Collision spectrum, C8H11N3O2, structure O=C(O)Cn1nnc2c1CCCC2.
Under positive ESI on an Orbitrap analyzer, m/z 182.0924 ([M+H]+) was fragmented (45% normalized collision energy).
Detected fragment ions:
182.092 ... 100, 124.087 ... 69, 108.080 ... 20, 81.070 ... 67, 79.054 ... 84, 69.070 ... 16, 67.054 ... 56, 58.028 ... 18
